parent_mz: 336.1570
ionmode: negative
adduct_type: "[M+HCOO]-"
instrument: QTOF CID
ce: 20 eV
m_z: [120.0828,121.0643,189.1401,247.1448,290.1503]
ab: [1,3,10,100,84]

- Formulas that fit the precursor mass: C15H21N3O3 (+1.7 ppm), C12H22FN3O4 (-2.2 ppm), C13H26NO4P (-3.9 ppm), C15H21F4N (-7.6 ppm), C15H24ClF2N (+7.8 ppm); 14 CHNOPSFCl formulas within 10 ppm
- Formula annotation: C15H21N3O3
- Fragmentation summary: 290.1503 C15H20N3O3-, 247.1448 C14H19N2O2-, 189.1401 C12H17N2-
- SMILES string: CCc1ccc(OCC(=O)NC2CCN(C(N)=O)C2)cc1
